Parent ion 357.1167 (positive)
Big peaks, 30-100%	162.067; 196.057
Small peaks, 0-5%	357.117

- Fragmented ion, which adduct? [M+H]+
- What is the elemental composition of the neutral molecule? C18H14F2N4O2
- Give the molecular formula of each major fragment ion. 196.057 C10H8F2NO+, 162.067 C8H8N3O+
- Molecular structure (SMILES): O=C1CC(Nc2nc3ccccc3c(=O)[nH]2)CN1c1c(F)cccc1F
- Instrument: Bruker timsTOF Pro 2
- Energy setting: 20 eV
- CCS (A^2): 176.8
